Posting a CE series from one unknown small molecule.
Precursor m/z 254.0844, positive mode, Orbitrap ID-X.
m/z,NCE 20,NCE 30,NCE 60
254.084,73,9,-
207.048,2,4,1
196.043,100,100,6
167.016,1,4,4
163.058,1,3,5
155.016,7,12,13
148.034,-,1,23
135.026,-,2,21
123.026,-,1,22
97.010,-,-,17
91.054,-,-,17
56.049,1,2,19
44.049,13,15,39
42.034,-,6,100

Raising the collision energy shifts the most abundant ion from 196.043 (C9H10NO2S+) to 42.034 (C2H4N+).
ADDUCT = [M+H]+
FORMULA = C12H15NO3S
SMILES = O=C(O)c1cc2c(s1)C1(CCNCC1)OCC2
